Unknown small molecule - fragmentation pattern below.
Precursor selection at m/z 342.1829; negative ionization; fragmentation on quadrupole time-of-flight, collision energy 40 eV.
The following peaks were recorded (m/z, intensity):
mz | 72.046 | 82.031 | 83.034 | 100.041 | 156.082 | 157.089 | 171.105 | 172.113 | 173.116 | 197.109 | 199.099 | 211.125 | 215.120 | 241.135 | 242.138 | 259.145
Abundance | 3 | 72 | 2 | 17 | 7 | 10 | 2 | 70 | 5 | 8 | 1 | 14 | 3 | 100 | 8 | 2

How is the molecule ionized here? [M-H]-. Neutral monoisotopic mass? 343.1896. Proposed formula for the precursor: C19H24N3O3-. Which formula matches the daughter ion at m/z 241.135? C15H17N2O-. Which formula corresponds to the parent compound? C19H25N3O3. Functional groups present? amide; benzene ring; indole; morpholine. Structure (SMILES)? CC(C)(C)c1ccc2[nH]c(C(=O)N3CCOCC3CC(N)=O)cc2c1.
